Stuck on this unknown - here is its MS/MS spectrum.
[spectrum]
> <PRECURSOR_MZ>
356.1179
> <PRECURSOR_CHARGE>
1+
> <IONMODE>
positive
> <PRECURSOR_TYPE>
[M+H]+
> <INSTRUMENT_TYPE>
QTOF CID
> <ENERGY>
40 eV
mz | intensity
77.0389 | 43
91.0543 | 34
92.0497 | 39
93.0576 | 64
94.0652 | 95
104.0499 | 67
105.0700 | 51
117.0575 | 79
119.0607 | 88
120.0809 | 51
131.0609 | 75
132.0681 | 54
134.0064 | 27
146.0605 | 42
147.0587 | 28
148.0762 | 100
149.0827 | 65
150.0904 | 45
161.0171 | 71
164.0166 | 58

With [M+H]+ as the ion type, we get M = 356.1179 - 1.0073 = 355.1106.
Formula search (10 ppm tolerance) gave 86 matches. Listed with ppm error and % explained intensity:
C17H17N5O2S +0.9 ppm, 100%
C14H18FN5O3S -2.3 ppm, 100%
C12H18ClN9S +3.3 ppm, 98%
C12H17F4N5OS +4.6 ppm, 94%
Parsimony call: C17H17N5O2S (+0.9 ppm, RDBE 12) beats C14H18FN5O3S, which covers the fragments equally but needs more heteroatom kinds.
Consistent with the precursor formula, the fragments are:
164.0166 C8H6NOS+, loss of C9H12N4O
150.0904 C9H12NO+, loss of C8H6N4OS
148.0762 C9H10NO+, loss of C8H8N4OS
120.0809 C8H10N+, loss of C9H8N4O2S
117.0575 C8H7N+, loss of C9H11N4O2S
104.0499 C7H6N+, loss of C10H12N4O2S
94.0652 C6H8N+, loss of C11H10N4O2S
93.0576 C6H7N+, loss of C11H11N4O2S
77.0389 C6H5+, loss of C11H13N5O2S; phenyl
Give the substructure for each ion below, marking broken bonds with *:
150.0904 *C(C)C(=O)Nc1ccccc1
148.0762 *C(C)C(=O)Nc1ccccc1
94.0652 *Nc1ccccc1
93.0576 *Nc1ccccc1
Formula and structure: C17H17N5O2S; CC(C(=O)Nc1ccccc1)S(=O)Cc1nnnn1-c1ccccc1
